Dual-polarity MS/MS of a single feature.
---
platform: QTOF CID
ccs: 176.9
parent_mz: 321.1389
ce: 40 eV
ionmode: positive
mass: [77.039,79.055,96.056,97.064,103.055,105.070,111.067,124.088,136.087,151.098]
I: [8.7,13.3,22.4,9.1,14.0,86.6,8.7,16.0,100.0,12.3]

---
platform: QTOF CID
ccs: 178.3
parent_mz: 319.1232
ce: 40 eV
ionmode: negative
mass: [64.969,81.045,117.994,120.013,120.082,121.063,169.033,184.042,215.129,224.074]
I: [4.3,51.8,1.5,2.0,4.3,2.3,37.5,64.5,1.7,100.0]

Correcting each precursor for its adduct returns 320.1316 from 321.1389 as [M+H]+, 320.1305 from 319.1232 as [M-H]-.
Neutral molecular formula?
C15H20N4O2S
Major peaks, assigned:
from the [M-H]- precursor, 184.042 C8H10NO2S-; 169.033 C8H9O2S-; 81.045 C4H5N2-; 64.969 HO2S-
Propose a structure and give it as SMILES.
CCc1cccc(S(=O)(=O)NCc2nnc(C)n2C2CC2)c1
